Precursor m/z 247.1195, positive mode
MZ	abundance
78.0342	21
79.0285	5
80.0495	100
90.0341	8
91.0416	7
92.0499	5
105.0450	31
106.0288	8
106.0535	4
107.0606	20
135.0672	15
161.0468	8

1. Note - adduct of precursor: [M+H]+
2. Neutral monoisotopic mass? 246.1117
3. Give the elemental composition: C12H14N4O2
4. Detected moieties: amide; benzene ring
5. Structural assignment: O=C(Nc1ccc2[nH]nnc2c1)C1CCCOC1
6. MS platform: Bruker timsTOF Pro 2
7. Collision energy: 60 eV
8. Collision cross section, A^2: 160.5
